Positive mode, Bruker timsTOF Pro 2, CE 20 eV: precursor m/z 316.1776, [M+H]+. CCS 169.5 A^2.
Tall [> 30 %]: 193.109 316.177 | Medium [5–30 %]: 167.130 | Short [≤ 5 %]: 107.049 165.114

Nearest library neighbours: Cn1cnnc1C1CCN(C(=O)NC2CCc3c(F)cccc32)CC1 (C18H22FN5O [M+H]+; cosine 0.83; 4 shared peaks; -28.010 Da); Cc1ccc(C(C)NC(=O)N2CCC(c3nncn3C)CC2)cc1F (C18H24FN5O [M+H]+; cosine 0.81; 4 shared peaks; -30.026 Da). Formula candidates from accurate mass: C11H24F3N5S (-0.4 ppm), C16H21N5O2 (+2.5 ppm), C11H22ClN9 (+5.2 ppm), C13H27F2NO3S (+7.5 ppm); 23 CHNOPSFCl formulas within 10 ppm. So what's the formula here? C16H21N5O2. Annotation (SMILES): Cn1cnnc1C1CCN(C(=O)NCc2cccc(O)c2)CC1.
